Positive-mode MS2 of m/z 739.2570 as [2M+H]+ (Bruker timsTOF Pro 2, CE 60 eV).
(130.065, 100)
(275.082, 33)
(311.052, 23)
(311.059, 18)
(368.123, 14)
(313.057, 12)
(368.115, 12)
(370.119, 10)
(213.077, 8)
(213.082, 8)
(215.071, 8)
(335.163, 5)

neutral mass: 369.1244
formula: C20H20ClN3O2
name: 4-chloro-3-[2-(1H-indol-3-yl)acetamido]-N-(propan-2-yl)benzamide
smiles: CC(C)NC(=O)c1ccc(Cl)c(NC(=O)Cc2c[nH]c3ccccc23)c1
